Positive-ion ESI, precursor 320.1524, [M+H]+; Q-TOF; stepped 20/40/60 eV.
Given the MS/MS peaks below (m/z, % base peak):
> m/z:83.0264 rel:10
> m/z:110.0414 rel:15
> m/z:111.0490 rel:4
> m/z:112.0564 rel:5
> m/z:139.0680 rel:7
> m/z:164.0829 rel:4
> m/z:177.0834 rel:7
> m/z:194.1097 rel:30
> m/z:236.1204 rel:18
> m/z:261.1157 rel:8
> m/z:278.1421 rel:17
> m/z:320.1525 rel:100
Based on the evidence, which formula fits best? C15H18FN5O2
Structural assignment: CC(=O)NC1(c2nc(C)no2)CCN(Cc2ccncc2F)C1
